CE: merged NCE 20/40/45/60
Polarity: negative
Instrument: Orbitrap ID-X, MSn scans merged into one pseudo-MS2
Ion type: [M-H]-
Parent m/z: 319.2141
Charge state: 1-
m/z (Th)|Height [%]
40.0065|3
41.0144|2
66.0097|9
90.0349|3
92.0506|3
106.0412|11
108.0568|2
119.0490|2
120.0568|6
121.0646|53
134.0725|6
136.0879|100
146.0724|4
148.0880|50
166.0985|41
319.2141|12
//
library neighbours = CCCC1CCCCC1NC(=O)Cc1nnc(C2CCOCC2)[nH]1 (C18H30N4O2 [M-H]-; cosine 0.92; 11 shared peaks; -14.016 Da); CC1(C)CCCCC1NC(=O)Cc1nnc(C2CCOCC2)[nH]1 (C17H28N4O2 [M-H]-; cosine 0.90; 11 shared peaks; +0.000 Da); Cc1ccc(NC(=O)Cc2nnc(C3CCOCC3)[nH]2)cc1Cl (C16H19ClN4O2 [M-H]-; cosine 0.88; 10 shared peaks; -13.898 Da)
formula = C17H28N4O2
smiles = O=C(Cc1nc(C2CCOCC2)n[nH]1)NCCCC1CCCC1
name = N-(3-cyclopentylpropyl)-2-[5-(oxan-4-yl)-4H-1,2,4-triazol-3-yl]acetamide
